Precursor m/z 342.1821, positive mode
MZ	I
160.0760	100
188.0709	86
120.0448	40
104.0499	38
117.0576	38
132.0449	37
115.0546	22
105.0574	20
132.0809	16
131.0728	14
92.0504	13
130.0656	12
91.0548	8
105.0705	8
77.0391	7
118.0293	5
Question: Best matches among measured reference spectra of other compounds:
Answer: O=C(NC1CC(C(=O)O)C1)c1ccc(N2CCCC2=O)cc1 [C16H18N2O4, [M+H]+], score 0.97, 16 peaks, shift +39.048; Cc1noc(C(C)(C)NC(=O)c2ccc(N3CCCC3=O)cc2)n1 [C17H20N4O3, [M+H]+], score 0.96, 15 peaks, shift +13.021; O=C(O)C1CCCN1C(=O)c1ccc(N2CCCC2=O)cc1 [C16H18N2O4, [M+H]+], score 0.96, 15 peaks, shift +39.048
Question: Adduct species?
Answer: [M+H]+
Question: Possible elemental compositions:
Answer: C12H23N9OS (+0.6 ppm), C19H23N3O3 (+2.6 ppm), C10H28N7O2PS (-4.3 ppm), C19H23F4N (-5.4 ppm); 41 CHNOPSFCl formulas within 10 ppm
Question: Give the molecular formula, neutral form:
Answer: C19H23N3O3
Question: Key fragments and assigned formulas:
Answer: 160.0760 C10H10NO+; 132.0449 C8H6NO+; 120.0448 C7H6NO+; 117.0576 C8H7N+; 104.0499 C7H6N+
Question: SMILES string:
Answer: C1(C)(C)CC(c2noc(-c3ccc(N4CCCC4=O)cc3)n2)CCO1
Question: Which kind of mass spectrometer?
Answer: Bruker timsTOF Pro 2
Question: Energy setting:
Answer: 60 eV
Question: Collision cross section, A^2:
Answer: 186.4
